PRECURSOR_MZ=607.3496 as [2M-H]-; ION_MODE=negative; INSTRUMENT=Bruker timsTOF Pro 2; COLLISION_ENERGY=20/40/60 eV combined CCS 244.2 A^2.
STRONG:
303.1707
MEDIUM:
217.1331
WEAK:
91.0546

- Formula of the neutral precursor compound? C17H24N2O3
- Assign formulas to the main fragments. 303.1707 C17H23N2O3-, 217.1331 C13H17N2O-, 91.0546 C7H7-
- Give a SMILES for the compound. CC(C)N1CCC(N(C)C(=O)Cc2cccc(C(=O)O)c2)C1
